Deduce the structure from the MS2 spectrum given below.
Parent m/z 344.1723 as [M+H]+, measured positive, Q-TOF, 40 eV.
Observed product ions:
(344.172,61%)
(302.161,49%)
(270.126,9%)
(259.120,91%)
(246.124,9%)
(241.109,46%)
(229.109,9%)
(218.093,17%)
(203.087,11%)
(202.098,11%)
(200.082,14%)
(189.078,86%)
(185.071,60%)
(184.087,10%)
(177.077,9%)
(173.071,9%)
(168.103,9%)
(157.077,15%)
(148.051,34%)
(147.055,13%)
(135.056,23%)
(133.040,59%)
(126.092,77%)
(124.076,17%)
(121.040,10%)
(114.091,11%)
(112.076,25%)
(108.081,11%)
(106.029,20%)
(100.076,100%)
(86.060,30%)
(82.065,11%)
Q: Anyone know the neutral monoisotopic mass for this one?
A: 343.1644
Q: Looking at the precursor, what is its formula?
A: C17H22N5O3+
Q: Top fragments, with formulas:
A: 259.120 C13H15N4O2+, 189.078 C9H9N4O+, 100.076 C5H10NO+
Q: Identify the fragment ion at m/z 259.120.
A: C13H15N4O2+
Q: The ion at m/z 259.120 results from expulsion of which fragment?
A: C4H7NO
Q: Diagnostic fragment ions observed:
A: 100.076 = methylene-morpholinium
Q: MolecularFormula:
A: C17H21N5O3
Q: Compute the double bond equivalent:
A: 10
Q: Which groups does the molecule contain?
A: amide; aniline nitrogen; pyridine; piperidine; morpholine
Q: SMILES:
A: CC(=O)N1CCOC2CCN(c3ncccc3-c3nc(C)no3)CC21
